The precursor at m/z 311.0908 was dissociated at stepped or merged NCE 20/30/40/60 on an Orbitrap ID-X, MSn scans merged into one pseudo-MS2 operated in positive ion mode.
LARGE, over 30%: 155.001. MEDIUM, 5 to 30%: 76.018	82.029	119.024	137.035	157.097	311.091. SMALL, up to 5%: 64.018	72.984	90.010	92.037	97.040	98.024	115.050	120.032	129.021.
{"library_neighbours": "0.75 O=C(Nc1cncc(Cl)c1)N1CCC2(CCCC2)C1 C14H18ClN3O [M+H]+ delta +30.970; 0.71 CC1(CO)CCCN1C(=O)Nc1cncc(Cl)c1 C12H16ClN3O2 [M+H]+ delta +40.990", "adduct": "[M+H]+", "candidate_formulas": "C13H15ClN4O3 (+0.8 ppm), C12H7FN10 (-1.3 ppm), C11H11FN6O4 (+3.0 ppm), C9H13F3N6OS (+3.7 ppm); 33 CHNOPSFCl formulas within 5 ppm", "formula": "C13H15ClN4O3", "smiles": "CC(C)N1C(=O)CC(NC(=O)Nc2cncc(Cl)c2)C1=O"}
